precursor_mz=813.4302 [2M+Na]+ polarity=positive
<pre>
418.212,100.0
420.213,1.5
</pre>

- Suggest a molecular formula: C23H29N3O3
- MS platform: Bruker timsTOF Pro 2
- Which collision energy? 20 eV
- Collision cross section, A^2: 284.4
